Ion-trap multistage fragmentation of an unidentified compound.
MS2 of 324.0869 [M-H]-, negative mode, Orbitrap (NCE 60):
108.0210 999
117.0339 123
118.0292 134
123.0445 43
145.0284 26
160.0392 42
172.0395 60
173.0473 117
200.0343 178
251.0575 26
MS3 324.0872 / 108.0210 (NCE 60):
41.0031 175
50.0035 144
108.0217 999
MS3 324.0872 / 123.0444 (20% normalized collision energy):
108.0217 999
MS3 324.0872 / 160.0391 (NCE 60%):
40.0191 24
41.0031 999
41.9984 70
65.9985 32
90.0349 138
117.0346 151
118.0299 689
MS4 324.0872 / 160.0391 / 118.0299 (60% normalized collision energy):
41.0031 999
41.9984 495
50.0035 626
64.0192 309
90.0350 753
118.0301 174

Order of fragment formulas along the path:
C18H14NO5-, minus C12H10NO3 gives C6H4O2-
C18H14NO5-, minus C11H7NO3 gives C7H7O2-
{"formula": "C18H15NO5", "smiles": "COc1ccc(OCC(=O)Nc2cc(=O)oc3ccccc23)cc1"}
